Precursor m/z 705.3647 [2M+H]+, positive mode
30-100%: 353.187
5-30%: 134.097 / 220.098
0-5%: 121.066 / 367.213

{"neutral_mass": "352.1787", "formula": "C21H24N2O3", "groups": "amide, lactam, phenol, benzene ring", "smiles": "Cc1cccc(N2CC(C(=O)NCCc3cccc(O)c3)CC2=O)c1C", "instrument": "Bruker timsTOF Pro 2", "collision_energy": "20/40/60 eV combined", "ccs": "258.1"}
